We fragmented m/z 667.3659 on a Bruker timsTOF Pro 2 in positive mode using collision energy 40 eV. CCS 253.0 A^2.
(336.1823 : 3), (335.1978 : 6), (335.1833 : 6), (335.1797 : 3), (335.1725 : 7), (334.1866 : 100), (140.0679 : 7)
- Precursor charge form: [2M+H]+
- Candidate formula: C16H23N5O3
